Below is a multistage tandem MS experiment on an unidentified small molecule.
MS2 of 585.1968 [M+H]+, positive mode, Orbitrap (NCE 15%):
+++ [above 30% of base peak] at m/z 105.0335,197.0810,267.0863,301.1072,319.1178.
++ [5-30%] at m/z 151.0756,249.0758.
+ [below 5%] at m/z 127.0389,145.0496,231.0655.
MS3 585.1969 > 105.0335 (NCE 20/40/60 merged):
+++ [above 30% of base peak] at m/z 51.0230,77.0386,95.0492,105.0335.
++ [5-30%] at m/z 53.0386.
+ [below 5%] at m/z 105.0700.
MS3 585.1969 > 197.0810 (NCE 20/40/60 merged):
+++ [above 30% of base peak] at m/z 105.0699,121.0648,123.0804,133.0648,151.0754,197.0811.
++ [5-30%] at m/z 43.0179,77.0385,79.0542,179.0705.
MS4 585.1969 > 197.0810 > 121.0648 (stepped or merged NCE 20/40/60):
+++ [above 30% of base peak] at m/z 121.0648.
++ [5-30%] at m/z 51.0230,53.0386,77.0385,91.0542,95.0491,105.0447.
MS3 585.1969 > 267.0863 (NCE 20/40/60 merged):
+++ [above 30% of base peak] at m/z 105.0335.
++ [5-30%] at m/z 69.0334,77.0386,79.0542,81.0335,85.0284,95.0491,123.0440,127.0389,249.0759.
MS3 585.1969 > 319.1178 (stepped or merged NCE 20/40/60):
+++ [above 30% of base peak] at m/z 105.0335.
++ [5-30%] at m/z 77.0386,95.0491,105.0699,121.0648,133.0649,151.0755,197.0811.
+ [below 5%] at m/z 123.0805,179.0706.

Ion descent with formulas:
C30H33O12+ -(C23H28O11)-> C7H5O+
C30H33O12+ -(C20H20O8)-> C10H13O4+ -(C2H4O3)-> C8H9O+
C30H33O12+ -(C17H18O6)-> C13H15O6+
C30H33O12+ -(C13H14O6)-> C17H19O6+
FORMULA	C30H32O12
NP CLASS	Terpenoids > Monoterpenoids > Pinane monoterpenoids
SMILES	CC12CC3(O)OC(O1)C1(COC(=O)c4ccccc4)C3CC21OC1OC(COC(=O)c2ccccc2)C(O)C(O)C1O
NAME	Benzoylpaeoniflorin
MAIN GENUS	Paeonia
